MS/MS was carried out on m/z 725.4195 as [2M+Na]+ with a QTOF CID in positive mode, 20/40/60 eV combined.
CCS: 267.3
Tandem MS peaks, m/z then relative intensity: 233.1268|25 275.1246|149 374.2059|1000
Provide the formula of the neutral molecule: C18H29N3O4. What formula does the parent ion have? C36H58N6NaO8+. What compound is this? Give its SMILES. Cc1nn(C)c(OCC2CCCCO2)c1C(=O)NCCC1(O)CCC1.
